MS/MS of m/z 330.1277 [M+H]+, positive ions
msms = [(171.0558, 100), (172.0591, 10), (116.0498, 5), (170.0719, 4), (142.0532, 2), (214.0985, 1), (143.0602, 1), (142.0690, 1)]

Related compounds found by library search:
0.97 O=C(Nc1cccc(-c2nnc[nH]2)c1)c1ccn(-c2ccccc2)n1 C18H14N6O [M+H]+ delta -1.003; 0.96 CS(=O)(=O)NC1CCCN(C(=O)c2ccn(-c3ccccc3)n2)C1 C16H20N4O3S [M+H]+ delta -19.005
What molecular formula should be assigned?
C17H19N3O2S
Peak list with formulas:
171.0558 C10H7N2O+; 170.0719 C10H8N3+
Structural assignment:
O=C(c1ccn(-c2ccccc2)n1)N1CCSC2COCCC21
Instrument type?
Bruker timsTOF Pro 2
CE:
40 eV
CCS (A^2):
177.5
